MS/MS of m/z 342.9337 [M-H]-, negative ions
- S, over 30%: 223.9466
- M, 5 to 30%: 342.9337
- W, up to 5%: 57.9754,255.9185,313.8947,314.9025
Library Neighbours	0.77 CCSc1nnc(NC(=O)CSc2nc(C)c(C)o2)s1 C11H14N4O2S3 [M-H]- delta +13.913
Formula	C10H9BrN4OS2
Smiles	O=C(Nc1nnc(SCC)s1)c1cncc(Br)c1
Instrument	Orbitrap ID-X
Collision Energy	NCE 30%
